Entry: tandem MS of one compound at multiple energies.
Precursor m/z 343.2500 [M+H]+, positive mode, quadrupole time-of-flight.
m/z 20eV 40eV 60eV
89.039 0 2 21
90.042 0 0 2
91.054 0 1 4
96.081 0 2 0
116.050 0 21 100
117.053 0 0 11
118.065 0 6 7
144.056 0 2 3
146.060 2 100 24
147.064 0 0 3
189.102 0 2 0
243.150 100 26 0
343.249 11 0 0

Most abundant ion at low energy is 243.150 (C15H19N2O+); at high energy it is 116.050 (C8H6N+).
Major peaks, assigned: 243.150 C15H19N2O+, 146.060 C9H8NO+, 116.050 C8H6N+, 89.039 C7H5+. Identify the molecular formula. C20H30N4O. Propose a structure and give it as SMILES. COc1ccc(C#N)cc1CN1CCCCC(N2CCN(C)CC2)C1.
